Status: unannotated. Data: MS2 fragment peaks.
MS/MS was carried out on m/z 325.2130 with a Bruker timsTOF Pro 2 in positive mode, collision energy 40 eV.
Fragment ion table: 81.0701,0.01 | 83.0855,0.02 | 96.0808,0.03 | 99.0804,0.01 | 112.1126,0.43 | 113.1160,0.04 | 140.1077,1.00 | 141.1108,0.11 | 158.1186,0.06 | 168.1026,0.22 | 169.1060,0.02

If [M+H]+ is correct, the neutral compound is 325.2130 - 1.0073 = 324.2057 Da.
Accurate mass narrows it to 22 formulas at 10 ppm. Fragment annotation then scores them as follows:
C10H28N8O2S +0.4 ppm, 81%
C17H28N2O4 +2.5 ppm, 91%
C11H29N6O3P +5.7 ppm, 81%
C10H25FN8O3 +7.3 ppm, 81%
The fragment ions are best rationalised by C17H28N2O4 (delta +2.5 ppm, RDBE 5).
Fragment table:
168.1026 C9H14NO2+, loss of C8H15NO2
158.1186 C8H16NO2+, loss of C9H13NO2
140.1077 C8H14NO+, loss of C9H15NO3
112.1126 C7H14N+, loss of C10H15NO4
96.0808 C6H10N+, loss of C11H19NO4
Possible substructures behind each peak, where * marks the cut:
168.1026 *C(=O)CN1CCCCCCC1=O
158.1186 *N1CCCCC1CCC(=O)O
140.1077 *CN1CCCCCCC1=O
112.1126 *CCC1CCCCN1*
So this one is 3-{1-[2-(2-oxoazocan-1-yl)acetyl]piperidin-2-yl}propanoic acid, C17H28N2O4, with SMILES O=C(O)CCC1CCCCN1C(=O)CN1CCCCCCC1=O.
